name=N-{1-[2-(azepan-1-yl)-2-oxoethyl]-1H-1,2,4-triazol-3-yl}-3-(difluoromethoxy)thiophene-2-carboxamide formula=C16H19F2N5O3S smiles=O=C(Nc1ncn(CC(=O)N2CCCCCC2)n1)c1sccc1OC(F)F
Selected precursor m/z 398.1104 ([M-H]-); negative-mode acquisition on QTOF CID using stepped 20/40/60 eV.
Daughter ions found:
big peaks, >30%: m/z 98.9901, 248.1152 [C11H14N5O2-], 148.9874 [C5H3F2OS-], 398.1095 [C16H18F2N5O3S-], 348.1136 [C15H18N5O3S-]
mid-size peaks, 5-30%: m/z 128.9812 [C5H2FOS-]
small peaks, <5%: m/z 108.9742 [C5HOS-]
